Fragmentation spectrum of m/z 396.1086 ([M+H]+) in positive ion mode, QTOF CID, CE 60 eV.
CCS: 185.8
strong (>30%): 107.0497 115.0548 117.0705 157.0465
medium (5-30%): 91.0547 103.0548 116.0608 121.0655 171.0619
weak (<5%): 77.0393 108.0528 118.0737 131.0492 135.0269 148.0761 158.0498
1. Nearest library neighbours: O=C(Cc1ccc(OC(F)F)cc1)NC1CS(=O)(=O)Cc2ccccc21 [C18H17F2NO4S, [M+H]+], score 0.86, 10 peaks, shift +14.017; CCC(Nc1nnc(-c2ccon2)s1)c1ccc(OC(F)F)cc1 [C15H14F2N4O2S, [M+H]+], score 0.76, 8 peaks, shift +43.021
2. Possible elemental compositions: C9H24Cl2N7O4P (+2.2 ppm), C19H19F2NO4S (+2.6 ppm), C12H28ClFN3O2PS2 (-5.0 ppm), C20H18N3O4P (-5.5 ppm), C9H14F5N7O5 (+9.3 ppm); 165 CHNOPSFCl formulas within 10 ppm
3. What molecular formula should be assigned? C19H19F2NO4S
4. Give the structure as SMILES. O=C(CCc1ccc(OC(F)F)cc1)NC1CS(=O)(=O)Cc2ccccc21
